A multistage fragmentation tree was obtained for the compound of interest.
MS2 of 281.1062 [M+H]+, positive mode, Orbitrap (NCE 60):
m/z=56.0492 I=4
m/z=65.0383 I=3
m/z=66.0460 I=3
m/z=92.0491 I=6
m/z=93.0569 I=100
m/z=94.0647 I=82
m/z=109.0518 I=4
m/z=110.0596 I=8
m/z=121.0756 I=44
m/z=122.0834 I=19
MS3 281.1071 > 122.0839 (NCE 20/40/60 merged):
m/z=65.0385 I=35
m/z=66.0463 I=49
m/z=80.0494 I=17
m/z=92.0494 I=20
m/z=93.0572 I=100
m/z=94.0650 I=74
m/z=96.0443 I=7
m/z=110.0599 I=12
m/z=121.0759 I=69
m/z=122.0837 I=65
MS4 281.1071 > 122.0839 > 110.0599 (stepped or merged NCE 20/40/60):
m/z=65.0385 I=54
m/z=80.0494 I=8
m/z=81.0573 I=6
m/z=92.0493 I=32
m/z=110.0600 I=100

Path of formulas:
C12H17N4O2S+ -(C5H7N2O2S)-> C7H10N2+
{"formula": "C12H16N4O2S", "smiles": "CCn1cc(S(=O)(=O)N(C)c2cccc(C)n2)cn1"}
